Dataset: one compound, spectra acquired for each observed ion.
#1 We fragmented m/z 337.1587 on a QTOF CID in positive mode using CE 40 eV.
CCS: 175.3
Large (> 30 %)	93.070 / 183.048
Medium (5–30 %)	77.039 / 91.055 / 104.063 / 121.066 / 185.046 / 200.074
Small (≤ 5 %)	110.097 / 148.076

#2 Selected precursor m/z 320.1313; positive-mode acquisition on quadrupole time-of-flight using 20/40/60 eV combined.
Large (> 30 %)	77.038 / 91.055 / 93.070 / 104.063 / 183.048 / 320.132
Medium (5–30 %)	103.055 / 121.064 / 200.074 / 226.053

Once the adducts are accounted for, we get 336.1514 from 337.1587 as [M+H]+; 336.1506 from 320.1313 as [M+H-NH3]+.
1. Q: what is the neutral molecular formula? C17H24N2O3S
2. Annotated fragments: from the [M+H]+ precursor, 200.074 C9H14NO2S+, 183.048 C9H11O2S+, 93.070 C7H9+, 91.055 C7H7+, 77.039 C6H5+
3. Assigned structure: CS(=O)(=O)c1ccccc1CCNC(=O)C1CC2CC(N)C2C1
